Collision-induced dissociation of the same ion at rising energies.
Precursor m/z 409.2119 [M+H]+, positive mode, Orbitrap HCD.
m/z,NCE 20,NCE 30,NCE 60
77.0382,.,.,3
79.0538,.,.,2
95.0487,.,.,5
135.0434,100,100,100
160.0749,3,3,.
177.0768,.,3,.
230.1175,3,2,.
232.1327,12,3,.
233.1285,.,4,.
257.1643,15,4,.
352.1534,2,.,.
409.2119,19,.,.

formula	C24H28N2O4
smiles	COc1ccccc1C(=O)N1CCC(COc2ccccc2C(=O)NC2CC2)CC1
